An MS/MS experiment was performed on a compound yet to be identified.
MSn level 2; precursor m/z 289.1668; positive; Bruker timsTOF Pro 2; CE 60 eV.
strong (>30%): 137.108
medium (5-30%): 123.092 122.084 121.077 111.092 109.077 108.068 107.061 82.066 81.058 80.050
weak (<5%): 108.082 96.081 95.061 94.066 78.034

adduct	[M+H]+
formula	C15H20N4O2
groups	amide; alcohol; pyridine; pyrazole
smiles	Cc1nn(C)c(C)c1C(C)C(=O)Nc1cnccc1CO
